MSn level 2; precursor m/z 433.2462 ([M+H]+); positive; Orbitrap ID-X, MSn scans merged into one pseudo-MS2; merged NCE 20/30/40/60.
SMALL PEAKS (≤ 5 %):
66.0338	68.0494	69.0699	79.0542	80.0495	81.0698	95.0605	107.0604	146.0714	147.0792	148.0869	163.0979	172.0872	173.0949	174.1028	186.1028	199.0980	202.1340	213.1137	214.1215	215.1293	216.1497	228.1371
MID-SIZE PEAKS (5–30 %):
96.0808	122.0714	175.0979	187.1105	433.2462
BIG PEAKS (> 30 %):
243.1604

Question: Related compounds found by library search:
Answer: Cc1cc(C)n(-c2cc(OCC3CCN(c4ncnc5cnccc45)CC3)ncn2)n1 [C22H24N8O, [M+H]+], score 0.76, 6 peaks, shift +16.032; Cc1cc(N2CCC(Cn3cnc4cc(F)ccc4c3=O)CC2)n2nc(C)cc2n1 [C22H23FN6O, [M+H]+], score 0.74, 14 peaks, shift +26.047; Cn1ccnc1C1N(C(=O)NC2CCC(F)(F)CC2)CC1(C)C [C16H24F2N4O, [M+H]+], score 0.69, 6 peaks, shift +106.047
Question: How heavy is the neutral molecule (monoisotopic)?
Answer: 432.2386
Question: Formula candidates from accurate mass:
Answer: C23H28N8O (+0.7 ppm), C19H33FN4O6 (+1.2 ppm), C18H37FO10 (+4.3 ppm); 50 CHNOPSFCl formulas within 5 ppm
Question: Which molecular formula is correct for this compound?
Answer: C23H28N8O
Question: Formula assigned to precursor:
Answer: C23H29N8O+
Question: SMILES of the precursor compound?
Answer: Cc1cc(N2CCC(COc3cc(-n4nc(C)cc4C)ncn3)CC2)n2nc(C)cc2n1
